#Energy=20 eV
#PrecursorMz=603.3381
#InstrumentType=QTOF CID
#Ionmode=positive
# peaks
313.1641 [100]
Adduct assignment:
[2M+Na]+
Monoisotopic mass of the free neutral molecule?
290.1743
Composition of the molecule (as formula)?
C15H22N4O2
Q: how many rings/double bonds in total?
7
